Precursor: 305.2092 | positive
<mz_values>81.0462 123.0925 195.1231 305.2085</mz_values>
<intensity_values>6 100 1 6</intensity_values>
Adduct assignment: [M+H]+. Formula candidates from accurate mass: C15H24N6O (+2.5 ppm), C13H29N4O2P (-2.9 ppm), C14H29ClN4O (-3.5 ppm), C20H26F2 (+5.5 ppm), C14H28N2O5 (+6.9 ppm); 13 CHNOPSFCl formulas within 10 ppm. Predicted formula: C15H24N6O. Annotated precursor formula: C15H25N6O+. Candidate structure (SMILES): CCCn1cc(CN2CCOC(c3nncn3CC)C2)cn1. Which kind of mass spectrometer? Bruker timsTOF Pro 2. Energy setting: 20 eV. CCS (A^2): 181.3.
